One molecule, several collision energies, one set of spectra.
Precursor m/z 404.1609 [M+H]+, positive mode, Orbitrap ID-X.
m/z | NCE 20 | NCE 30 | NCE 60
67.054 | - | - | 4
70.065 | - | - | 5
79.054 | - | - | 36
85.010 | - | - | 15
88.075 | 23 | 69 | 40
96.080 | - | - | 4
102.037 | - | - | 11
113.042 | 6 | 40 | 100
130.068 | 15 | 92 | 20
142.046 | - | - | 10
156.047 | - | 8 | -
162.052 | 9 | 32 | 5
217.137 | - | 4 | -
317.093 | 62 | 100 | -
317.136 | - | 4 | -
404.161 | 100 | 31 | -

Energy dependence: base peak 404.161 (C18H25F3N3O2S+) at low CE -> 113.042 (C6H9S+) at high CE.
FRAGMENTS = 317.093 C14H16F3N2OS+, 162.052 C7H7F3N+, 130.068 C6H12NS+, 113.042 C6H9S+, 88.075 C4H10NO+, 85.010 C4H5S+, 79.054 C6H7+
FORMULA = C18H24F3N3O2S
SMILES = O=C(NCC1(N2CCOCC2)CCSCC1)Nc1ccccc1C(F)(F)F
